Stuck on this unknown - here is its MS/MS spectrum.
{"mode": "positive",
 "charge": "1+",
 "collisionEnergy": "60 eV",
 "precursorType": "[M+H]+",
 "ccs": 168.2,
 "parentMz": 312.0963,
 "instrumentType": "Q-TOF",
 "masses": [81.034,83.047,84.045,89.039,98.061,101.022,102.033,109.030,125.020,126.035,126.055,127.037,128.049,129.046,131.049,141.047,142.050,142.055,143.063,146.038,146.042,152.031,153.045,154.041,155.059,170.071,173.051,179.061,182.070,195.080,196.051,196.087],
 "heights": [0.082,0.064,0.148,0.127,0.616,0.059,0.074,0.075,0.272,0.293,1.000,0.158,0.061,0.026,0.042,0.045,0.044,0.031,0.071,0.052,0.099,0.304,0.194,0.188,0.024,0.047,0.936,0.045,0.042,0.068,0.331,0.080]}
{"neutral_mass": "311.0882", "precursor_ion": "C14H13F3N3O2+", "fragments": "196.051 C11H6N3O+, 173.051 C10H6FN2+, 152.031 C8H4F2N+, 126.055 C6H8NO2+, 98.061 C5H8NO+", "formula": "C14H12F3N3O2", "rdbe": "9", "groups": "imide; aniline nitrogen; nitrile; benzene ring; trifluoromethyl", "smiles": "FC(F)(F)c1ccc(C#N)cc1NCCN1C(=O)CCC1=O", "name": "3-{[2-(2,5-dioxopyrrolidin-1-yl)ethyl]amino}-4-(trifluoromethyl)benzonitrile"}
